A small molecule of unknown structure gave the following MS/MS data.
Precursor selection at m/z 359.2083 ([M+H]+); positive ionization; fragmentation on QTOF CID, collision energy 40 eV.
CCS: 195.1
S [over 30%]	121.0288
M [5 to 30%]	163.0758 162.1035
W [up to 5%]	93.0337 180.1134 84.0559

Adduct [M+H]+ -> M = 359.2083 - 1.0073 = 358.2010 Da
Elemental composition C19H26N4O3 (+1.5 ppm, RDBE 9), picked from 45 formulas within 10 ppm.
The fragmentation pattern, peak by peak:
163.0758 C10H11O2+, loss of C9H16N4O
162.1035 C9H12N3+, loss of C10H15NO3
121.0288 C7H5O2+, loss of C12H22N4O
93.0337 C6H5O+, loss of C13H22N4O2
Proposed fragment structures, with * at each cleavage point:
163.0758 *C(=O)c1ccc(OC(C)C)cc1
162.1035 *CC1CC(c2nncn2C)CC1*
121.0288 *Oc1ccc(C(*)=O)cc1
93.0337 *Oc1ccc(*)cc1
Hence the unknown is O(c1ccc(C(=O)NCC2CC(c3nncn3C)CC2O)cc1)C(C)C, corresponding to C19H26N4O3.
